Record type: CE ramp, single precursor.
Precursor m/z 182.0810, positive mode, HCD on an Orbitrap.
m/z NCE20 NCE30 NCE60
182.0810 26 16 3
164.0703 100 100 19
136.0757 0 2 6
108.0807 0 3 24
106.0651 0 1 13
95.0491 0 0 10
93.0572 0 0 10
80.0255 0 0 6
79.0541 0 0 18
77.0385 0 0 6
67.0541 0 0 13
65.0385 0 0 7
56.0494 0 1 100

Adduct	[M+H]+
Fragments	164.0703 C9H10NO2+, 108.0807 C7H10N+, 106.0651 C7H8N+, 93.0572 C6H7N+
Formula	C9H11NO3
Smiles	C(=O)(O)c1c(C)cc(C)n(C)c1=O
